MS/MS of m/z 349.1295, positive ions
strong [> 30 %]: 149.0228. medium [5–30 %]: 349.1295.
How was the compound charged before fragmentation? [M+H]+. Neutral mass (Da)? 348.1222. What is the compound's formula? C19H16N4O3. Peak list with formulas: 149.0228 C8H5O3+. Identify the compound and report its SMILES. c1(C(=O)N2CCn3c(nnc3-c3ccccc3)C2)ccc2c(c1)OCO2. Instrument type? Orbitrap ID-X. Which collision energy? NCE 45%.
